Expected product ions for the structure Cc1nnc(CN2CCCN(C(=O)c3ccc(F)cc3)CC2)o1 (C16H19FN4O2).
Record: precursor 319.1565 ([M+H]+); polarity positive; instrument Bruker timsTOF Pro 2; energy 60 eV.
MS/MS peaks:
75.024   3
95.030   36
123.025   100
192.083   24
Collision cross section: 171.7
